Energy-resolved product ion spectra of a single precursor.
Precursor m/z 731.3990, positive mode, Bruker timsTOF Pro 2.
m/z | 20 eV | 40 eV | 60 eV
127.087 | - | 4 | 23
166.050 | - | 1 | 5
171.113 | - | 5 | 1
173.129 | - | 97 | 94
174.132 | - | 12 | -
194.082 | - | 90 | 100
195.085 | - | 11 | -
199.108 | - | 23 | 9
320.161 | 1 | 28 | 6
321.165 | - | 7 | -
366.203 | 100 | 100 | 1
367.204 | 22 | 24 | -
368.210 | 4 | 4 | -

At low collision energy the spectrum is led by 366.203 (C18H28N3O5+); at high energy, 194.082 (C10H12NO3+) takes over.
Which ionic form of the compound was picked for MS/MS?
[2M+H]+
MS2 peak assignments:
366.203 C18H28N3O5+; 320.161 C16H22N3O4+; 199.108 C9H15N2O3+; 194.082 C10H12NO3+; 173.129 C8H17N2O2+; 127.087 C6H11N2O+
What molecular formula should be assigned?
C18H27N3O5
Putative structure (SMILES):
CCOC(=O)c1c(C)[nH]c(C(=O)N2CCCN(C(=O)OCC)CC2)c1C
